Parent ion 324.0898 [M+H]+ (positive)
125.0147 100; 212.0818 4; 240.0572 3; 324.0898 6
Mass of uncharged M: 323.0825
Formulas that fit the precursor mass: C18H14ClN3O (-0.1 ppm), C9H15F5N3O2P (+1.0 ppm), C13H14ClF4N3 (+4.0 ppm); 32 CHNOPSFCl formulas within 5 ppm
Empirical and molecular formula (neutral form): C18H14ClN3O
Number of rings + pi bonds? 13
Structure, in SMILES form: Cc1nnc(-c2cc3ccccc3n2Cc2ccccc2Cl)o1
Which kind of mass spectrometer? Orbitrap ID-X
Which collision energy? NCE 30
